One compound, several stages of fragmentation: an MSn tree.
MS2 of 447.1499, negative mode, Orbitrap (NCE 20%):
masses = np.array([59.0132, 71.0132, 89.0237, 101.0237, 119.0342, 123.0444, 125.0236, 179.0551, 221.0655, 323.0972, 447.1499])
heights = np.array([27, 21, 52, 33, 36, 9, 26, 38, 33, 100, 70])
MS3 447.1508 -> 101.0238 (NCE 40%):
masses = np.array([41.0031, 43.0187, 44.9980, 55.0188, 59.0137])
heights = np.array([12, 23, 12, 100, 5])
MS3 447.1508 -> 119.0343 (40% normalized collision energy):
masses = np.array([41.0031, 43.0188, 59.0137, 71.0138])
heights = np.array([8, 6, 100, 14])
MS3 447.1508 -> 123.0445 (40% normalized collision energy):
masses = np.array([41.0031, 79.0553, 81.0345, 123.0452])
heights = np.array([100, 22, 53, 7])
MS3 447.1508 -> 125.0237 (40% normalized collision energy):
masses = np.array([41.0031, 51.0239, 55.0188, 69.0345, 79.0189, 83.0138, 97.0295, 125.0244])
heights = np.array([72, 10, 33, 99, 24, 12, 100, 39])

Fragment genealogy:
C19H27O12- -(C15H22O9)-> C4H5O3-
C19H27O12- -(C15H20O8)-> C4H7O4-
C19H27O12- -(C12H20O10)-> C7H7O2-
C19H27O12- -(C13H22O9)-> C6H5O3-
1. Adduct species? [M-H]-
2. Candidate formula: C19H28O12
3. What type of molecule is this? Organic oxygen compounds > Organooxygen compounds
4. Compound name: Orcinol gentiobioside
5. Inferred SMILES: C1(O)C(O)C(CO)OC(OCC2OC(Oc3cc(C)cc(O)c3)C(O)C(O)C2O)C1O
